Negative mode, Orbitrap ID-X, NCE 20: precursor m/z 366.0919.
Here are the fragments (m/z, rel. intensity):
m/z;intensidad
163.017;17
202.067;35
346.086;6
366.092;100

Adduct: [M-H]-
Neutral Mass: 367.1003
Fragments: 346.086 C17H12BF3NO3-
Formula: C17H14BF4NO3
Class: Benzene and substituted derivatives / Trifluoromethylbenzenes
Groups: amide; benzene ring; trifluoromethyl; aryl fluoride
Name: Acoziborole
Smiles: CC1(C)OB(O)c2cc(NC(=O)c3ccc(F)cc3C(F)(F)F)ccc21
